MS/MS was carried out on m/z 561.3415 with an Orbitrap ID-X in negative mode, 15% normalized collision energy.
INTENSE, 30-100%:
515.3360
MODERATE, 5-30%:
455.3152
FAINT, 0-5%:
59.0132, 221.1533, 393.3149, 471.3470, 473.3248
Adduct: [M+HCOO]-
Formula: C31H48O6
Smiles: CC(=O)OC1CC2(C)C(CC(O)C3C4(C)CCC(O)C(C)C4CCC32C)C1=C(CCC=C(C)C)C(=O)O
Name: fusidic acid
